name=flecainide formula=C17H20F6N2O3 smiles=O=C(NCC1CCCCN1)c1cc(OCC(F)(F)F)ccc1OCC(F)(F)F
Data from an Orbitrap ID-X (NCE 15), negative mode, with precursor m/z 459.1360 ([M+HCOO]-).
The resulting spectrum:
44.998 -- 999; 270.100 -- 101; 290.106 -- 128; 353.110 -- 241; 373.117 -- 461; 393.123 -- 76; 413.129 -- 553
